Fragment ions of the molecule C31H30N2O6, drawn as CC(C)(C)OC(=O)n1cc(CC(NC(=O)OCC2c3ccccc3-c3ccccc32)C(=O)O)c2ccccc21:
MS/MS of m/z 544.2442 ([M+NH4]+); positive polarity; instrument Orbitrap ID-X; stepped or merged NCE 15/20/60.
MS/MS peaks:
179.0856 100 C14H11+
205.0974 54 C11H13N2O2+
188.0708 43 C11H10NO2+
146.0600 35 C9H8NO+
249.0872 16 C12H13N2O4+
178.0779 16 C14H10+
159.0918 12 C10H11N2+
427.1655 8 C26H23N2O4+
144.0808 7 C10H10N+
132.0807 5 C9H10N+
118.0651 5 C8H8N+
170.0602 4 C11H8NO+
130.0652 3 C9H8N+
231.0768 2 C12H11N2O3+
